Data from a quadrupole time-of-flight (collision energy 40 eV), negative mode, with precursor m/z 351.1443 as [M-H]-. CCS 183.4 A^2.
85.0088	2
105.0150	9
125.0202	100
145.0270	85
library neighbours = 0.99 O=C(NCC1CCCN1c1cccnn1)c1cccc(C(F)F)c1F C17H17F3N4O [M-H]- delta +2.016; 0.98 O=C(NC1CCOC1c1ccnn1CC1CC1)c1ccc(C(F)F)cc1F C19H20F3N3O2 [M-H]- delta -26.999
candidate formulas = C13H25ClN4O5 (+0.6 ppm), C17H19F3N4O (+1.4 ppm), C20H18F2N4 (+4.6 ppm); 61 CHNOPSFCl formulas within 10 ppm
formula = C17H19F3N4O
fragments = 145.0270 C7H4F3-; 125.0202 C7H3F2-; 105.0150 C7H2F-
rdbe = 9
name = 3-(difluoromethyl)-2-fluoro-N-[1-(1-methyl-1H-pyrazol-5-yl)piperidin-3-yl]benzamide
smiles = c1(N2CCCC(NC(=O)c3cccc(C(F)F)c3F)C2)ccnn1C
